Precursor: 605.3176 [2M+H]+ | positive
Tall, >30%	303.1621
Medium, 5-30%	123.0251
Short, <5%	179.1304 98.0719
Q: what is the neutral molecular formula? C16H19FN4O
Proposed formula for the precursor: C32H39F2N8O2+
Write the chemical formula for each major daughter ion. 303.1621 C16H20FN4O+
How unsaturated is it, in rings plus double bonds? 9
What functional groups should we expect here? amide; benzene ring; piperidine; aryl fluoride
Molecular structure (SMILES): CCn1cnnc1C1CCN(C(=O)c2cccc(F)c2)CC1
MS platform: Bruker timsTOF Pro 2
CE: 20/40/60 eV combined
Collision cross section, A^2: 237.9
